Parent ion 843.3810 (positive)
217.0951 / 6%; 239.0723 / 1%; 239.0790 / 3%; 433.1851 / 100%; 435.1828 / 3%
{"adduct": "[2M+Na]+", "formula": "C22H26N4O4", "fragments": "433.1851 C22H26N4NaO4+, 217.0951 C10H14N2NaO2+", "smiles": "Cc1ccc(NC(=O)C2CC2)cc1NC(=O)NC1CCN(C(=O)c2ccoc2)CC1", "instrument": "Bruker timsTOF Pro 2", "collision_energy": "60 eV", "ccs": "284.2"}
